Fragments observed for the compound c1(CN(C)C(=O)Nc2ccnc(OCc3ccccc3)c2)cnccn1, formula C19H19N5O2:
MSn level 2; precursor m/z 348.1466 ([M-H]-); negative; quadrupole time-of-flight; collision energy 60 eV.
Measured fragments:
**BIG PEAKS, >30%** 119.026,172.052,199.063
**MID-SIZE PEAKS, 5-30%** 79.030,94.030,108.033,121.041,135.020,135.057,158.038,162.031,197.046
CCS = 194.9
